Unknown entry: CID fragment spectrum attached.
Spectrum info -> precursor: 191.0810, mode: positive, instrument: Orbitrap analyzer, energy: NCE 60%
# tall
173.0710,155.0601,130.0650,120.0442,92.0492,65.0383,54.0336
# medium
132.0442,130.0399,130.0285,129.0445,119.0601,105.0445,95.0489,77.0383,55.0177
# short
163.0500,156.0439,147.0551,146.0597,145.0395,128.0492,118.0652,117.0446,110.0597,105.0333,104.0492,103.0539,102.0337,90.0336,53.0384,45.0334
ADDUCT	[M+H]+
NEUTRAL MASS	190.0742
FRAGMENTS	173.0710 C10H9N2O+, 155.0601 C10H7N2+, 130.0285 C8H4NO+, 129.0445 C8H5N2+, 119.0601 C7H7N2+, 77.0383 C6H5+, 45.0334 C2H5O+
FORMULA	C10H10N2O2
GROUPS	alcohol, benzene ring, pyrimidine
SMILES	OC(C)c1nc(=O)c2ccccc2[nH]1
NAME	Chrysogine
